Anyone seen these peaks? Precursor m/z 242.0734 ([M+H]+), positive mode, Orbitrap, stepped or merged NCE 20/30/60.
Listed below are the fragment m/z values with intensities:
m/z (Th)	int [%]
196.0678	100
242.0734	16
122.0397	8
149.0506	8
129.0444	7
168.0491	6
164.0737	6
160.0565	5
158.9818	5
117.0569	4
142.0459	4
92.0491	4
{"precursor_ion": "C10H10F2N3O2+", "fragments": "196.0678 C9H8F2N3+; 149.0506 C8H6FN2+; 129.0444 C8H5N2+", "formula": "C10H9F2N3O2", "smiles": "Cc1nn(CC(=O)O)c2nc(C(F)F)ccc12"}
